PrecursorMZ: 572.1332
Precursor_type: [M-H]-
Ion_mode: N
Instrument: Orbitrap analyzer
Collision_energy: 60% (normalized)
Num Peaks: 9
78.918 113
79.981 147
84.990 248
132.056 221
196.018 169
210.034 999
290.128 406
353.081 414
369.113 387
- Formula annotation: C25H22F3N7O4S
- Rings/DBs: 17
- Based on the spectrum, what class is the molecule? Organonitrogen compounds / Amines
- Structural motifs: aniline nitrogen, sulfonamide, urea, benzene ring, pyrimidine, trifluoromethyl
- In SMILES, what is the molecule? CN(c1ccc(NC(=O)Nc2ccc(OC(F)(F)F)cc2)cc1)c1ccnc(Nc2cccc(S(N)(=O)=O)c2)n1
